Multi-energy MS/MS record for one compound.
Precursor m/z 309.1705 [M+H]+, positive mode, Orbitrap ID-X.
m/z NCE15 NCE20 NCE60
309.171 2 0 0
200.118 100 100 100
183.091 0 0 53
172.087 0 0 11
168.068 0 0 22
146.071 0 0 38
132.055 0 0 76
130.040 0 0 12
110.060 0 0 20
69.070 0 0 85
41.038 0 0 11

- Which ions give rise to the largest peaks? 200.118 C12H14N3+, 183.091 C12H11N2+, 172.087 C10H10N3+, 168.068 C11H8N2+, 146.071 C8H8N3+, 132.055 C7H6N3+, 130.040 C7H4N3+, 110.060 C6H8NO+
- What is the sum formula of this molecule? C18H20N4O
- Structure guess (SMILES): Cc1cnccc1OCC1CCN(c2cccnc2C#N)CC1
- Name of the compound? 3-(4-{[(3-methylpyridin-4-yl)oxy]methyl}piperidin-1-yl)pyridine-2-carbonitrile
